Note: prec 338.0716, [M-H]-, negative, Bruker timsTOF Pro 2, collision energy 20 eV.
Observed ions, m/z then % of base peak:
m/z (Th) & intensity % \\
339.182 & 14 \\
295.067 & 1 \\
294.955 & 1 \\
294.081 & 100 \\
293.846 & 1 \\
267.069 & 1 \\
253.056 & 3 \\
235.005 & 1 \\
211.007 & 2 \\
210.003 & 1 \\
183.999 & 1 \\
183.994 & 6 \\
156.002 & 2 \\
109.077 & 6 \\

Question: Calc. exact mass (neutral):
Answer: 339.0786
Question: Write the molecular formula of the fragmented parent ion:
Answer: C15H14ClFN3O3-
Question: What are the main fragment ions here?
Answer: 294.081 C14H14ClFN3O-; 109.077 C6H9N2-
Question: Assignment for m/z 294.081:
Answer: C14H14ClFN3O-
Question: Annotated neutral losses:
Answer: CO2 (carbon dioxide) to 294.081
Question: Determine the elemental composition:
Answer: C15H15ClFN3O3
Question: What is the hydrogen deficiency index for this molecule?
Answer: 9
Question: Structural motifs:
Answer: carboxylic acid, amide, benzene ring, pyrazole, aryl fluoride, aryl chloride
Question: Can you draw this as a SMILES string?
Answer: c1(C(NC(=O)c2cnn(CCC)c2)C(=O)O)ccc(Cl)c(F)c1
